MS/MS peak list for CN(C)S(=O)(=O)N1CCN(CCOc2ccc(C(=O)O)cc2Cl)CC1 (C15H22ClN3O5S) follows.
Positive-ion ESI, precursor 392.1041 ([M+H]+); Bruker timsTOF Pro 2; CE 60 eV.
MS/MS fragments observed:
(70.0660) 9.0 = C4H8N+
(82.0658) 41.6 = C5H8N+
(83.0610) 11.7 = C4H7N2+
(83.0732) 11.6 = C5H9N+
(84.0685) 7.9 = C4H8N2+
(97.0766) 18.5 = C5H9N2+
(99.0921) 24.9 = C5H11N2+
(111.0921) 100.0 = C6H11N2+
